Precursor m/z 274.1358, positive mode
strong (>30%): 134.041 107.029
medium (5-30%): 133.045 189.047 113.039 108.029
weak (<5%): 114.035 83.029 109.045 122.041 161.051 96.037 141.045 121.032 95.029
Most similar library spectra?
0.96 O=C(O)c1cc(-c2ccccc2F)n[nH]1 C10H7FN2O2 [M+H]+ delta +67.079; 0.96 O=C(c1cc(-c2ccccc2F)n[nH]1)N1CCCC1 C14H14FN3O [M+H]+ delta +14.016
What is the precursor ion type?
[M+H]+
Anyone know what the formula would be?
C15H16FN3O
Peak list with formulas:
189.047 C10H6FN2O+; 109.045 C7H6F+
Which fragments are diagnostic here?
109.045 = fluorobenzyl
Canonical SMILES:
c1ccc(F)c(-c2cc(C(=O)N3CC(C)(C)C3)[nH]n2)c1
Instrument:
Bruker timsTOF Pro 2
Collision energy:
60 eV
Collision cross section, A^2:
162.6
